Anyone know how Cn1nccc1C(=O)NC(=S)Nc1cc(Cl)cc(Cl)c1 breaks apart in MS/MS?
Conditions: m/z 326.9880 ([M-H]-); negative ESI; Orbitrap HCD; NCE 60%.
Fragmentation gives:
**S (>30%)** 41.998 [CNO-]
**M (5-30%)** 184.967 / 124.051 [C5H6N3O-] / 81.045 [C4H5N2-]
**W (<5%)** 57.975 [CNS-] / 54.034 / 159.972 [C6H4Cl2N-] / 148.991
